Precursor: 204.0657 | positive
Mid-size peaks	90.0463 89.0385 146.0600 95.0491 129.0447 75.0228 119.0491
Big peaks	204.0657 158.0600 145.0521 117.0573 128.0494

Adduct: [M+H]+
Formula: C11H9NO3
Smiles: O=C(O)COc1cccc2cccnc12
Instrument: Orbitrap ID-X, MSn scans merged into one pseudo-MS2
Collision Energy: stepped or merged NCE 20/30/40/60
